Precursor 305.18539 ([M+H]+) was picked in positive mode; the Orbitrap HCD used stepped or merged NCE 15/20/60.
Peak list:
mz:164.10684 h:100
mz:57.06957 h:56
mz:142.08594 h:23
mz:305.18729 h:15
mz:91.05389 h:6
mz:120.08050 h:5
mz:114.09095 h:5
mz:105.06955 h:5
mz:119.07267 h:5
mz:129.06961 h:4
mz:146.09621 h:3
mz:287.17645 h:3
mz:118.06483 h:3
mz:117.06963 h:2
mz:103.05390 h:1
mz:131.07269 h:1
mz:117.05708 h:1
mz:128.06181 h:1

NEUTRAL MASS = 304.1787
PRECURSOR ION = C17H25N2O3+
FRAGMENTS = 164.10684 C10H14NO+; 142.08594 C7H12NO2+; 120.08050 C8H10N+; 91.05389 C7H7+; 57.06957 C4H9+
DIAGNOSTIC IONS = 91.05389 = benzyl/tropylium, 57.06957 = butyl cation
FORMULA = C17H24N2O3
RDBE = 7
GROUPS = amide, benzene ring, morpholine
SMILES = C1CN(C(=O)CNC(=O)C(C)(C)C)CC(c2ccccc2)O1
